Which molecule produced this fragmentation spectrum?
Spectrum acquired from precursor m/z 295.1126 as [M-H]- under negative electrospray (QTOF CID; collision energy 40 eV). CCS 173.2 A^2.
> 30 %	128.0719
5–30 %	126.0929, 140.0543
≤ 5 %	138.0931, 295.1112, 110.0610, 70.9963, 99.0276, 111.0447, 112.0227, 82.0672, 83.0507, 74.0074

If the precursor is [M-H]-, then M = 295.1126 + 1.0073 = 296.1199 Da.
34 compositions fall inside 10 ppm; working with C14H20N2O3S (+1.4 ppm; RDBE 6).
Main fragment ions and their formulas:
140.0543 C7H10NS-, loss of C7H9NO3
138.0931 C8H12NO-, loss of C6H7NO2S
128.0719 C6H10NO2-, loss of C8H9NOS
126.0929 C7H12NO-, loss of C7H7NO2S
110.0610 C6H8NO-, loss of C8H11NO2S
Suggested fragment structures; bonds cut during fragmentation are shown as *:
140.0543 *CCCc1csc(C)n1
138.0931 *CCC(=O)NC1CCC(*)C1
128.0719 *NC1CCC(C(=O)O)C1
126.0929 *CC(=O)NC1CCC(*)C1
Structure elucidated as Cc1nc(CCCC(=O)NC2CCC(C(=O)O)C2)cs1; its formula is C14H20N2O3S.
